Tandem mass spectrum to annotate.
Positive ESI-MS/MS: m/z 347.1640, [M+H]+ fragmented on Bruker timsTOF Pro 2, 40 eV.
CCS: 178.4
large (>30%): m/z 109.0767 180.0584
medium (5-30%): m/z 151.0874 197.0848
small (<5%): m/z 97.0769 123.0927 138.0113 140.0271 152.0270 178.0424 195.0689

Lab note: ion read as [M+H]+, so M = 347.1640 - 1.0073 = 346.1567 Da.
Taking C18H23ClN4O from the 65 candidates at 10 ppm (+2.0 ppm error, RDBE 9).
With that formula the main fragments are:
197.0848 C10H14ClN2+, loss of C8H10N2O
180.0584 C10H11ClN+, loss of C8H13N3O
151.0874 C8H11N2O+, loss of C10H13ClN2
138.0113 C7H5ClN+, loss of C11H19N3O
109.0767 C6H9N2+, loss of C12H15ClN2O
Observed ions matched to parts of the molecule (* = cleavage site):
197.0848 *NC1CCN(c2cccc(Cl)c2)C1
180.0584 *C1CCN(c2cccc(Cl)c2)C1
151.0874 *C(=O)CCc1cnn(C)c1C
109.0767 *Cc1cnn(C)c1C
Assigned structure Cc1c(CCC(=O)NC2CCN(c3cccc(Cl)c3)C2)cnn1C; molecular formula C18H23ClN4O.
